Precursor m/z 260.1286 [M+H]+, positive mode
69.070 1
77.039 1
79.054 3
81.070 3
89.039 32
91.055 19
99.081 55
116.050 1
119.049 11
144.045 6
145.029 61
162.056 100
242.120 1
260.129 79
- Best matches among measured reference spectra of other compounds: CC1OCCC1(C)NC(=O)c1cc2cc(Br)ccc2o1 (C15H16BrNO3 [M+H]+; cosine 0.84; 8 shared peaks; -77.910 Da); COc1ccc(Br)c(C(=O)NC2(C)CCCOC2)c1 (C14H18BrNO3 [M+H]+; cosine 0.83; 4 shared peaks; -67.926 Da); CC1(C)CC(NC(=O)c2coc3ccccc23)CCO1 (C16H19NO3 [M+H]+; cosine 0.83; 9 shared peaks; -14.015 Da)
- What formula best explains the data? C15H17NO3
- Fragmentation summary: 162.056 C9H8NO2+, 145.029 C9H5O2+, 99.081 C6H11O+, 91.055 C7H7+, 89.039 C7H5+
- Which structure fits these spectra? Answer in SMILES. CC1(NC(=O)c2cc3ccccc3o2)CCCOC1
- MS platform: Bruker timsTOF Pro 2
- Collision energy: stepped 20/40/60 eV
- Collision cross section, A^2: 159.1
